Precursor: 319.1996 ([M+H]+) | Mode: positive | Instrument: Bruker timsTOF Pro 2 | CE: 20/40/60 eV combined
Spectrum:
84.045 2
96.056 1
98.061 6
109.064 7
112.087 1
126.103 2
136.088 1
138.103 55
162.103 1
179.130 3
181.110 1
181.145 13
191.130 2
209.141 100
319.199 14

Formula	C14H22N8O
Smiles	CCCc1n[nH]c(C2CN(Cc3nnnn3C3CC3)CCO2)n1
Name	4-[(1-cyclopropyl-1H-1,2,3,4-tetrazol-5-yl)methyl]-2-(3-propyl-1H-1,2,4-triazol-5-yl)morpholine
